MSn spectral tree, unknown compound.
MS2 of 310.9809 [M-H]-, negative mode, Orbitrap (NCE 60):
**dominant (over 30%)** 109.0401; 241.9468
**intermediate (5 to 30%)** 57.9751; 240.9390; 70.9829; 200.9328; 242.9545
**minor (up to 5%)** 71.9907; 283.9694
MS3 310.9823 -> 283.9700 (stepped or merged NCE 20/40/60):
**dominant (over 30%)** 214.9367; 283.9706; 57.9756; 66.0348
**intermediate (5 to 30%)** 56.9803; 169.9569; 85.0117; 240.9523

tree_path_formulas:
C13H9Cl2N2OS- -(CHN)-> C12H8Cl2NOS-
Empirical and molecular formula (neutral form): C13H10Cl2N2OS
What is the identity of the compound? N-[4-(3,4-dichlorophenyl)-1,3-thiazol-2-yl]cyclopropanecarboxamide
Report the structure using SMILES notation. O=C(Nc1nc(-c2ccc(Cl)c(Cl)c2)cs1)C1CC1
